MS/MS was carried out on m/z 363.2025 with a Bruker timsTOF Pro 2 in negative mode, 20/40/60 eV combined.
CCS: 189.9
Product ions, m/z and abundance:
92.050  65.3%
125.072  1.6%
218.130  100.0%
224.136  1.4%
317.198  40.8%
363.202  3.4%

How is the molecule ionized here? [M+HCOO]-. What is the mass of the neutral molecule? 318.2056. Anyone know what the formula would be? C17H26N4O2. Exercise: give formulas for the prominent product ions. 317.198 C17H25N4O2-; 218.130 C12H16N3O-; 92.050 C6H6N-. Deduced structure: CC(C)(C)NC(=O)N1CCC(NC(=O)Cc2cccnc2)CC1.
